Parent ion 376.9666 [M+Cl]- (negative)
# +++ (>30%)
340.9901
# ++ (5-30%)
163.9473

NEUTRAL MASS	341.9974
FORMULA	C14H9Cl2FN2O3
SMILES	COC(=O)c1cccc(NC(=O)c2cc(F)c(Cl)nc2Cl)c1
INSTRUMENT	Orbitrap ID-X
COLLISION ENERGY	NCE 15%
